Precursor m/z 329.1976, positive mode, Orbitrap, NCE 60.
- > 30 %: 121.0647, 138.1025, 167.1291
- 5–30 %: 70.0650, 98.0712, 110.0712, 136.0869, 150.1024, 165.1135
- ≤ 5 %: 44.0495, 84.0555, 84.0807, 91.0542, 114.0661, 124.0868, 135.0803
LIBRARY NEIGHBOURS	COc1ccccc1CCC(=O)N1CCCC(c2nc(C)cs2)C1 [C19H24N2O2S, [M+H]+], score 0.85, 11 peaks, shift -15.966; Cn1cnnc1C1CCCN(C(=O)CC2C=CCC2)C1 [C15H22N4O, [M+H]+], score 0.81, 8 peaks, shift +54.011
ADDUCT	[M+H]+
CANDIDATE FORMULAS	C11H24N10S (-0.9 ppm), C18H24N4O2 (+1.2 ppm), C17H29ClN2O2 (-4.4 ppm); 14 CHNOPSFCl formulas within 5 ppm
FORMULA	C18H24N4O2
PRECURSOR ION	C18H25N4O2+
FRAGMENTS	167.1291 C8H15N4+, 165.1135 C8H13N4+, 138.1025 C7H12N3+, 136.0869 C7H10N3+, 121.0647 C8H9O+
SMILES	COc1ccc(CCC(=O)N2CCCC(c3n[nH]c(C)n3)C2)cc1
NAME	3-(4-METHOXYPHENYL)-1-[3-(5-METHYL-4H-1,2,4-TRIAZOL-3-YL)PIPERIDIN-1-YL]PROPAN-1-ONE
